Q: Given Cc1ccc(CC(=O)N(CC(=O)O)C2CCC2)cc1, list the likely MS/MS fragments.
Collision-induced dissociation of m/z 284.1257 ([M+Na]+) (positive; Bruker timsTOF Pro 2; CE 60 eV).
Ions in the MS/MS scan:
119.981	541	C4HNaO3+
115.054	947	C9H7+
105.071	999	C8H9+
Collision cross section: 165.4
